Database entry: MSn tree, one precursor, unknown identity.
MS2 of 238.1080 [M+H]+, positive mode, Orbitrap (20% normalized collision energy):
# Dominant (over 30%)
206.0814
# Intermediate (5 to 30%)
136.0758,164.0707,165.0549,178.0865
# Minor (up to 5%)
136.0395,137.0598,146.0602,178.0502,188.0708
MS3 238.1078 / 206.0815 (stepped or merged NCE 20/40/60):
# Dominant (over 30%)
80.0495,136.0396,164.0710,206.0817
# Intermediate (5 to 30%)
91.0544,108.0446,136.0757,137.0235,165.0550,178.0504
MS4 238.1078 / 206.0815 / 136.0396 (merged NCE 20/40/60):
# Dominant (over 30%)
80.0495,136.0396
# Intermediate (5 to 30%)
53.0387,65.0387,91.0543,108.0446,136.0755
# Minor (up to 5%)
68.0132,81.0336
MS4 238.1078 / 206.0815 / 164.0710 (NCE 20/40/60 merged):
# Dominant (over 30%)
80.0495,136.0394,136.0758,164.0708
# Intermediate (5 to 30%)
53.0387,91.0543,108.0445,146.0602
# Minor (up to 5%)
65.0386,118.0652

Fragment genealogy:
C12H16NO4+, minus CH4O gives C11H12NO3+, minus C4H6O gives C7H6NO2+
C12H16NO4+, minus CH4O gives C11H12NO3+, minus C2H2O gives C9H10NO2+
formula	C12H15NO4
class	Benzene and substituted derivatives / Benzoic acids and derivatives
smiles	CCOc1cc(NC(C)=O)ccc1C(=O)OC
name	Ethopabate
